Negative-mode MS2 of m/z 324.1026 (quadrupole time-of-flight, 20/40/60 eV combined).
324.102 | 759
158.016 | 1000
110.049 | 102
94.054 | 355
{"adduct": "[M-H]-", "formula": "C14H19N3O4S", "fragments": "94.054 C5H6N2-", "rdbe": "7", "smiles": "COc1ccc(N(C)S(=O)(=O)c2c(C)n[nH]c2C)c(OC)c1"}
